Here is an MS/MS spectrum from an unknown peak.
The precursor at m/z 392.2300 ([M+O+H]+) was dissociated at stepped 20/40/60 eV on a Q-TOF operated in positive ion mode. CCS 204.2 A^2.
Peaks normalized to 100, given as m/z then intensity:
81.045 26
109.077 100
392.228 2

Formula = C19H29N5O3
Smiles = CCn1cc(CN2CCC(OC)(c3nc(C4CCOCC4)no3)CC2)cn1
